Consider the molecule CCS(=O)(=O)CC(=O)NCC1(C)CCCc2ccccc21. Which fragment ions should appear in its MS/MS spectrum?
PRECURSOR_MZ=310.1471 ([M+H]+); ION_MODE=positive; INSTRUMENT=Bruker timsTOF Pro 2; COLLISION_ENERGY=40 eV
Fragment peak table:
Dominant [>30%]: 117.070 [C9H9+]
Intermediate [5-30%]: 91.055 [C7H7+] / 115.055 [C9H7+] / 159.117 [C12H15+]
Minor [<5%]: 131.086 [C10H11+]
Ion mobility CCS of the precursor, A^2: 170.0
